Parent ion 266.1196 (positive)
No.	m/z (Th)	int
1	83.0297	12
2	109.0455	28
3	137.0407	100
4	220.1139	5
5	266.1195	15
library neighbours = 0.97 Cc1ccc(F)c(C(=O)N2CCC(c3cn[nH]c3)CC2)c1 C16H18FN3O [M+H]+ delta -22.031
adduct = [M+H]+
neutral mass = 265.1114
formula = C14H16FNO3
fragments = 220.1139 C13H15FNO+; 137.0407 C8H6FO+; 109.0455 C7H6F+
neutral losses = CH2O2 (formic acid (or H2O + CO)) to 220.1139
groups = carboxylic acid; amide; benzene ring; pyrrolidine; aryl fluoride
smiles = Cc1ccc(C(=O)N2CCC(C)(C(=O)O)C2)c(F)c1
instrument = Bruker timsTOF Pro 2
collision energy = stepped 20/40/60 eV
